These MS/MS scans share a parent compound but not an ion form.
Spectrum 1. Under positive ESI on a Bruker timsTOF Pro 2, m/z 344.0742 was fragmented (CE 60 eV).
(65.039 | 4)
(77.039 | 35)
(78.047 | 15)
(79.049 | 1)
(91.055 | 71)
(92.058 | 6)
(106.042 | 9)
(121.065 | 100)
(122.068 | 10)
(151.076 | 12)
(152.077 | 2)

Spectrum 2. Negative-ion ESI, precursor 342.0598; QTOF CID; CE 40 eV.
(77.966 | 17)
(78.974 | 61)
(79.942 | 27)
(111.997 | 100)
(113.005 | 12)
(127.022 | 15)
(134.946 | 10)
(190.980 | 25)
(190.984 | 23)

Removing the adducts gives 343.0669 from 344.0742 as [M+H]+, 343.0671 from 342.0598 as [M-H]-.
formula	C13H17N3O4S2
fragments	from the [M+H]+ precursor, 151.076 C9H11O2+; 121.065 C8H9O+; 91.055 C7H7+; 78.047 C6H6+; 77.039 C6H5+
smiles	C(c1ccc(OC)cc1OC)N(C)c1ncc(S(N)(=O)=O)s1
name	2-{[(2,4-dimethoxyphenyl)methyl](methyl)amino}-1,3-thiazole-5-sulfonamide
